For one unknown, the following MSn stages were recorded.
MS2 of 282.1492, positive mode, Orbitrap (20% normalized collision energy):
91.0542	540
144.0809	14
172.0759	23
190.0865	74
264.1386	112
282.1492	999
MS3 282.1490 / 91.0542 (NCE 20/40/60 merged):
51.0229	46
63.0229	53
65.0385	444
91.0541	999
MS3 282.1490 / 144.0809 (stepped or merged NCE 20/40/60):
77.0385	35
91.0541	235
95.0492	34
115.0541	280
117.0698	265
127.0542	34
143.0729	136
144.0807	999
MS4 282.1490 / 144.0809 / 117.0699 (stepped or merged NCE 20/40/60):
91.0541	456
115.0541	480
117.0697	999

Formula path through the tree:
C18H20NO2+, minus C11H13NO2 gives C7H7+
C18H20NO2+, minus C8H10O2 gives C10H10N+, minus CHN gives C9H9+
Question: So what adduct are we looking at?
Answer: [M+H]+
Question: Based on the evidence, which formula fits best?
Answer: C18H19NO2
Question: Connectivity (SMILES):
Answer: O=C(O)C1CN(Cc2ccccc2)CC1c1ccccc1
